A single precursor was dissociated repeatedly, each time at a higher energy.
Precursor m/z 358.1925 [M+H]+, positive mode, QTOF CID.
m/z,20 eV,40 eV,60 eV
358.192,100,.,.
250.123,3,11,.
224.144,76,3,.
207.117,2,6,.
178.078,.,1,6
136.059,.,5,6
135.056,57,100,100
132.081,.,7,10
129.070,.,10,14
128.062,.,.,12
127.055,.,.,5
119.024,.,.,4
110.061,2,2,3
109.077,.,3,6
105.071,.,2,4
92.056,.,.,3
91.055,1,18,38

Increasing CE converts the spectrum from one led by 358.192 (C23H24N3O+) to one led by 135.056 (C7H7N2O+).
Fragments	250.123 C17H16NO+; 224.144 C16H18N+; 135.056 C7H7N2O+; 132.081 C9H10N+; 129.070 C10H9+; 128.062 C10H8+; 91.055 C7H7+
Formula	C23H23N3O
Name	1-benzyl-N-(2-methylpyridin-4-yl)-1,2,3,4-tetrahydroisoquinoline-2-carboxamide
Smiles	Cc1cc(NC(=O)N2CCc3ccccc3C2Cc2ccccc2)ccn1
